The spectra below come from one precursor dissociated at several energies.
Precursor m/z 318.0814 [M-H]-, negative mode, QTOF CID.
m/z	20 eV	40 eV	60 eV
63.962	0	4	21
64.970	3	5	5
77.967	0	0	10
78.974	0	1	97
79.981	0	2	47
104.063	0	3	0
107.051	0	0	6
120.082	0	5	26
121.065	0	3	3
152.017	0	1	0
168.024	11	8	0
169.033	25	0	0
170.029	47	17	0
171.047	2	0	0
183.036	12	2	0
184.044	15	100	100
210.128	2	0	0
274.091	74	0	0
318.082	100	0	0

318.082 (C16H16NO4S-) rules the low-energy spectrum, and 184.044 (C8H10NO2S-) rules the high-energy one.
{"formula": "C16H17NO4S", "smiles": "Cc1ccc(C)c(S(=O)(=O)NCc2ccc(C(=O)O)cc2)c1"}
